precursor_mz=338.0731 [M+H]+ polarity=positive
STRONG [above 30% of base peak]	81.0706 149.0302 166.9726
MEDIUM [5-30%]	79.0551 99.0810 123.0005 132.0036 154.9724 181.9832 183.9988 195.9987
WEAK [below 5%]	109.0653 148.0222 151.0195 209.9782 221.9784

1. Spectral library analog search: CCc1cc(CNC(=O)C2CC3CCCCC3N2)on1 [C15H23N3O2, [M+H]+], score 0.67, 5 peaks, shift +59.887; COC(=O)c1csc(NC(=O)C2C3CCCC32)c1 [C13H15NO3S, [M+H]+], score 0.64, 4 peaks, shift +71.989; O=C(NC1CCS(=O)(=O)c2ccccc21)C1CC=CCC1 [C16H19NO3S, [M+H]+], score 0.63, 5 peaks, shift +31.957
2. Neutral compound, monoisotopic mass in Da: 337.0652
3. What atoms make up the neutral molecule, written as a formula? C15H16ClN3O2S
4. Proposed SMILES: c1(-c2cccc(NC(=O)C3CCC(CC)O3)c2)nnsc1Cl
5. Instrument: Bruker timsTOF Pro 2
6. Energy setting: 40 eV
7. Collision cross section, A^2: 181.9
